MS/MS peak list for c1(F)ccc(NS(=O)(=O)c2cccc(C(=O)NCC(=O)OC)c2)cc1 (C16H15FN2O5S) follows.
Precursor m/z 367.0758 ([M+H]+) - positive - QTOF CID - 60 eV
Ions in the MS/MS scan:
strong (>30%): 76.0310 104.0262 111.0484 188.0515
medium (5-30%): 110.0404 133.0456 160.0566 185.0646
weak (<5%): 75.0225 95.0295 139.0533 159.0622 169.0453 170.0525 186.0722
